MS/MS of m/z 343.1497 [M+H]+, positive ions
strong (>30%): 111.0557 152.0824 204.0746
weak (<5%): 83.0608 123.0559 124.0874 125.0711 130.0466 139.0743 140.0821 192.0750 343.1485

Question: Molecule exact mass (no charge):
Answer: 342.1416
Question: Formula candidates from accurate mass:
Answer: C17H27O3PS (+1.7 ppm), C14H17F3N6O (+2.4 ppm), C14H25F3N2S2 (+3.8 ppm); 62 CHNOPSFCl formulas within 10 ppm
Question: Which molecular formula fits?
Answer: C14H17F3N6O
Question: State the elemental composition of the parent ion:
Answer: C14H18F3N6O+
Question: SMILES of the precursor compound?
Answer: CN(Cc1nnc2n1CC(C(F)(F)F)CC2)c1nccn(C)c1=O
Question: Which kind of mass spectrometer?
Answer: Bruker timsTOF Pro 2
Question: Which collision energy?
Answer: 40 eV
Question: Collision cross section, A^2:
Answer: 172.5
